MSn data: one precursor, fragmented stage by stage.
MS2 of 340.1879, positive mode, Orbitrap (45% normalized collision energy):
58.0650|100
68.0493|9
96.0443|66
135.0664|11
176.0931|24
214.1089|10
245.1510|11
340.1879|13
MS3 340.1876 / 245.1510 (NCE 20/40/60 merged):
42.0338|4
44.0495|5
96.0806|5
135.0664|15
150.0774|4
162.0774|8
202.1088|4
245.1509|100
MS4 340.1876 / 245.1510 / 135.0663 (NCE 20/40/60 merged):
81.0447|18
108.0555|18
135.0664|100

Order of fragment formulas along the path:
C17H22N7O+, minus C5H5NO gives C12H17N6+, minus C6H10N2 gives C6H7N4+
PRECURSOR_TYPE:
[M+H]+
Elemental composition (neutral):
C17H21N7O
Structural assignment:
Cc1cc(CN2CC3CN(c4ncnc5c4ncn5C)CC3C2)on1
Structure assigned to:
9-methyl-6-{5-[(3-methyl-1,2-oxazol-5-yl)methyl]-octahydropyrrolo[3,4-c]pyrrol-2-yl}-9H-purine
